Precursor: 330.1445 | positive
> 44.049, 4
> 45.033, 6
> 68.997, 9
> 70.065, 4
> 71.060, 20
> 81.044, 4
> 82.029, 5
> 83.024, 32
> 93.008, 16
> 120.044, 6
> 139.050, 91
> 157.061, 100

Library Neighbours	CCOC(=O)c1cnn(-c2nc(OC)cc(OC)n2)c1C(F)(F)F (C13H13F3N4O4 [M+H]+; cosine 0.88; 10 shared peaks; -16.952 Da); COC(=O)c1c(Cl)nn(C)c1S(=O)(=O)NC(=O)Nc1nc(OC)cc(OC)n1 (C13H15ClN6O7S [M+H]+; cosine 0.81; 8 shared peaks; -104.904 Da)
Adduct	[M+H]+
Formula	C17H19N3O4
Fragments	139.050 C6H7N2O2+, 120.044 C7H6NO+, 93.008 C4HN2O+, 81.044 C4H5N2+, 70.065 C4H8N+, 45.033 C2H5O+
Smiles	CCC1CN(C(=O)c2nc(OC)cc(OC)n2)c2ccccc2O1
Instrument	Orbitrap ID-X
Collision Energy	NCE 60
